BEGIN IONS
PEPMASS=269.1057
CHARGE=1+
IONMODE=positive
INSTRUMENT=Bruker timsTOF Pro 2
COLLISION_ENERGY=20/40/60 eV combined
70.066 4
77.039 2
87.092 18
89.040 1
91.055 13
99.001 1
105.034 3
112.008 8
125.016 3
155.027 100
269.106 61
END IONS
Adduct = [M+H]+
Neutral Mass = 268.0979
Formula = C13H17ClN2O2
Groups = amide; methoxy; primary amine; benzene ring; pyrrolidine; aryl chloride
Smiles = COc1ccc(CC(=O)N2CCC(N)C2)c(Cl)c1
